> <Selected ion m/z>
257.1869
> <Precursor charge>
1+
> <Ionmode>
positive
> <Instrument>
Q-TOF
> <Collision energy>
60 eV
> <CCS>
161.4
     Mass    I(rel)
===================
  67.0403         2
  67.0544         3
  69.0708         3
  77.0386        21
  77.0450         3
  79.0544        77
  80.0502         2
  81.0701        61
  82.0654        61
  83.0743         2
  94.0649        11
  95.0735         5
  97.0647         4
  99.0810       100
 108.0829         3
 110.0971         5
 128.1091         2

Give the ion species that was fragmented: [M+H]+
State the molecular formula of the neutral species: C13H24N2O3
In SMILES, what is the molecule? CN(CC1CCOCC1)C(=O)NC1CCOCC1
